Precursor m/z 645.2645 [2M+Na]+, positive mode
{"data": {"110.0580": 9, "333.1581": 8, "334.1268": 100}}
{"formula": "C15H21NO6", "smiles": "COCCN(CC(=O)O)C(=O)c1cc(OC)c(C)c(OC)c1", "instrument": "Bruker timsTOF Pro 2", "collision_energy": "20/40/60 eV combined", "ccs": "249.0"}
